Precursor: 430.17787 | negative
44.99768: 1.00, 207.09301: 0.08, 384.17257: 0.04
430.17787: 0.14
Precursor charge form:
[M+HCOO]-
Give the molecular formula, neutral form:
C21H24FN3O3
Annotated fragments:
384.17257 C21H23FN3O3-
Connectivity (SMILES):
COc1ccc(CCNC(=O)NCC2CC(=O)N(c3ccc(F)cc3)C2)cc1
Which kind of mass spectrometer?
Orbitrap ID-X
CE:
NCE 15%
